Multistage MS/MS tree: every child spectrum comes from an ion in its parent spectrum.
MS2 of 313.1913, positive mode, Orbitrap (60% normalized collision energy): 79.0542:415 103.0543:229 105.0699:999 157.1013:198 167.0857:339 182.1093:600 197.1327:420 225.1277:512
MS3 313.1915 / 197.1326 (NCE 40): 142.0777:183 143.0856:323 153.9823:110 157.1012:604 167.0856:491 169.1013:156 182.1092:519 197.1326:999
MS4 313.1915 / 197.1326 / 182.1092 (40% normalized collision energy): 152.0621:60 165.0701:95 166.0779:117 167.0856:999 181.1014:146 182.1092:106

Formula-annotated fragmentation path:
C19H25N2O2+, minus C4H8N2O2 gives C15H17+, minus CH3 gives C14H14+
Adduct: [M+H]+
Formula: C19H24N2O2
Smiles: Cc1cc(C)cc(Oc2ccc(CNC(=O)C(C)N)cc2C)c1
